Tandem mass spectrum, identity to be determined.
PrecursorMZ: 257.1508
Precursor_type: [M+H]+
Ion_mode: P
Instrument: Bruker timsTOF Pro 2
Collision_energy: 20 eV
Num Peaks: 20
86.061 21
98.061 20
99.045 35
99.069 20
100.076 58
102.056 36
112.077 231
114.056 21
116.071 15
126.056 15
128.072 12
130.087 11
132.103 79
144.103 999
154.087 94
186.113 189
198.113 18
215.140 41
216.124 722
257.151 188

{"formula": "C12H20N2O4", "smiles": "COCC1CN(C(=O)C2CN(C(C)=O)C2)CCO1"}
